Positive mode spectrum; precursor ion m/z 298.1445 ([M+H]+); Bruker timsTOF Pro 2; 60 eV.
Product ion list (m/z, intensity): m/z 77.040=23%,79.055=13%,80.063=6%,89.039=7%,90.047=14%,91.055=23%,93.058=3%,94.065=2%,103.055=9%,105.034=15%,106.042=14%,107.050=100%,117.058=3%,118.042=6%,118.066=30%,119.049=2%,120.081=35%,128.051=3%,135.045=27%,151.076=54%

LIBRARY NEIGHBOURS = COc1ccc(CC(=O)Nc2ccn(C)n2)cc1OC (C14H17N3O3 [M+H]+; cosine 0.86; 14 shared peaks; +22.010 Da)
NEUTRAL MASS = 297.1365
CANDIDATE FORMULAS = C15H20FNO4 (-1.4 ppm), C18H19NO3 (+2.5 ppm), C12H20N5O2P (+5.9 ppm), C11H16FN7O2 (+7.6 ppm), C11H24FN3OS2 (+9.2 ppm); 26 CHNOPSFCl formulas within 10 ppm
FORMULA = C18H19NO3
FRAGMENTS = 151.076 C9H11O2+; 120.081 C8H10N+; 107.050 C7H7O+
SMILES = COc1ccc(CC(=O)N2CCc3ccccc32)cc1OC
